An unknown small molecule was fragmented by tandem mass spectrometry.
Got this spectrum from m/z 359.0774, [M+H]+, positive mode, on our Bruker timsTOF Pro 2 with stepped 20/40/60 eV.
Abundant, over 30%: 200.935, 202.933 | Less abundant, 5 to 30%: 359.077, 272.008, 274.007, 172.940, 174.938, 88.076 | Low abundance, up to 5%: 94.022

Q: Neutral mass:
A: 358.0692
Q: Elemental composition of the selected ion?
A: C15H21BrFN2O2+
Q: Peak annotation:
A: 272.008 C11H12BrFNO+, 200.935 C7H3BrFO+, 172.940 C6H3BrF+
Q: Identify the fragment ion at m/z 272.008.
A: C11H12BrFNO+
Q: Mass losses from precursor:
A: C4H9NO (morpholine) to 272.008
Q: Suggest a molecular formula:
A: C15H20BrFN2O2
Q: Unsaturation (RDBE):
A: 6
Q: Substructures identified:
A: amide, tertiary amine, benzene ring, morpholine, aryl fluoride, aryl bromide
Q: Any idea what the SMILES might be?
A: CC(C)(CNC(=O)c1ccc(F)cc1Br)N1CCOCC1
